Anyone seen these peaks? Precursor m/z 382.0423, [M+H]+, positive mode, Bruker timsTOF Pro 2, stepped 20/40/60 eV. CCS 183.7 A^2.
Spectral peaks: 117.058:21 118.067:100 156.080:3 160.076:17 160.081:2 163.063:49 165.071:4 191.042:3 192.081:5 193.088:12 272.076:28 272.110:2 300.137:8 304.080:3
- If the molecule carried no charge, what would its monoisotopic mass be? 381.0341
- PRECURSOR_FORMULA: C16H16NO6S2+
- Peak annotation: 118.067 C8H8N+; 117.058 C8H7N+
- Formula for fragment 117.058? C8H7N+
- What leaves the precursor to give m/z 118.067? C8H8O6S2
- What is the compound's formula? C16H15NO6S2
- What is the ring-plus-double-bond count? 10
- Groups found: carboxylic acid; sulfone; aniline nitrogen; sulfonamide; benzene ring
- Structure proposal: CS(=O)(=O)c1ccccc1S(=O)(=O)N1c2ccccc2CC1C(=O)O
